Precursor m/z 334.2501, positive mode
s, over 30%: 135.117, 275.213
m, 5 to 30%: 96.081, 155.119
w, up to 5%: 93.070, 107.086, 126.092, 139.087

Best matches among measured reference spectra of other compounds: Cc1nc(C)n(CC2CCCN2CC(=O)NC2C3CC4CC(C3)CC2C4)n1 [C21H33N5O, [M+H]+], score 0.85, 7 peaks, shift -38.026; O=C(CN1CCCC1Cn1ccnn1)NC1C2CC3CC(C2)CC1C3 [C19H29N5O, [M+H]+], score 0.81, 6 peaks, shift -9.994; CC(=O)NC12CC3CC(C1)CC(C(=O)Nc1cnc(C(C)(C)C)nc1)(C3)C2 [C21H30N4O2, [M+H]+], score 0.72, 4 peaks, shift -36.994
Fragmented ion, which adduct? [M+H]+
What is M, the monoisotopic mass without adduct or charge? 333.2416
Candidate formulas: C17H36NO3P (-1.4 ppm), C19H31N3O2 (+3.6 ppm), C14H32ClN7 (+6.2 ppm), C16H35N3O2S (-6.5 ppm), C14H29F2N7 (-7.3 ppm); 10 CHNOPSFCl formulas within 10 ppm
Suggest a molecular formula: C19H31N3O2
Formula, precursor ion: C19H32N3O2+
Interpreted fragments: 275.213 C17H27N2O+, 155.119 C8H15N2O+, 135.117 C10H15+, 96.081 C6H10N+
Sum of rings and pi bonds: 6
Which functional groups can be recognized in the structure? amide, tertiary amine, piperidine
What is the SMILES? NC(=O)CC1CCCCN1CC(=O)NC1C2CC3CC(C2)CC1C3
Instrument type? Bruker timsTOF Pro 2
Which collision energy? 40 eV
CCS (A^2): 189.4
